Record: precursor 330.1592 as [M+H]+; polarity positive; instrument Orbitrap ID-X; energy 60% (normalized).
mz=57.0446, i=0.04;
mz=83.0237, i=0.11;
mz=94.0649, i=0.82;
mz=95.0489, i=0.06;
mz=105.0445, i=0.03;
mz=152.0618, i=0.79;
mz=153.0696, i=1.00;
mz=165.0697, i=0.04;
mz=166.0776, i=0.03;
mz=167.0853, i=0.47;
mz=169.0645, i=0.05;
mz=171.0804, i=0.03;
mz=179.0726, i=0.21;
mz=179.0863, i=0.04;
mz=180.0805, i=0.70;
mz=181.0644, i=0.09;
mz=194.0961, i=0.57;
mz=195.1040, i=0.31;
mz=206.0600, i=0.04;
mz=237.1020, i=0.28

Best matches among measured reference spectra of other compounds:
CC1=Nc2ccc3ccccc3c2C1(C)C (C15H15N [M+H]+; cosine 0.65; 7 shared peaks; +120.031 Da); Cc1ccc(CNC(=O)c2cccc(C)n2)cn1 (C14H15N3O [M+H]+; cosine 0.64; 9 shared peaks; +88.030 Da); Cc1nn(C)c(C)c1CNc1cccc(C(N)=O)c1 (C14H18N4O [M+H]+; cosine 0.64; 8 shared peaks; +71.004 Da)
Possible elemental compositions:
C13H29ClNO4P (-1.1 ppm), C21H19N3O (-2.7 ppm), C12H27NO7S (+3.3 ppm), C15H24ClN3O3 (+4.0 ppm); 21 CHNOPSFCl formulas within 5 ppm
Best-fit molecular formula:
C21H19N3O
Which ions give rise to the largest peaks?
237.1020 C15H13N2O+, 195.1040 C14H13N+, 194.0961 C14H12N+, 180.0805 C13H10N+, 179.0726 C13H9N+, 153.0696 C12H9+, 152.0618 C12H8+, 94.0649 C6H8N+
Rings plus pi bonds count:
14
Any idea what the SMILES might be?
CC(=NNC(=O)Nc1ccccc1)c1ccc(-c2ccccc2)cc1
